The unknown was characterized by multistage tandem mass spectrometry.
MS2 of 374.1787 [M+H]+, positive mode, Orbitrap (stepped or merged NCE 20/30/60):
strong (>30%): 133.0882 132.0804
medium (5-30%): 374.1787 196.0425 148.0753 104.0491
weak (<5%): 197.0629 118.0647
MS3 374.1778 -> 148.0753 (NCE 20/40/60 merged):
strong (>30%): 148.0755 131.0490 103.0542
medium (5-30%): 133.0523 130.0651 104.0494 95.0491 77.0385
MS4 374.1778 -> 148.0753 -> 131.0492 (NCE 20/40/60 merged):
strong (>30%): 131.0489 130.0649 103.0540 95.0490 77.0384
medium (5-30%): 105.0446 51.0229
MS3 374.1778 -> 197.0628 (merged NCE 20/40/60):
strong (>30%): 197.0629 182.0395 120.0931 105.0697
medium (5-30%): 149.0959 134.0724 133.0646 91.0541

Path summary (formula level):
C21H28NO3S+ -(C11H15NO)-> C10H13O2S+
Write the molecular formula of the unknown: C21H27NO3S. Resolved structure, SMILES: C1Cc2ccccc2N(S(=O)(=O)c2cc(C(C)C)c(C)cc2OCC)C1.
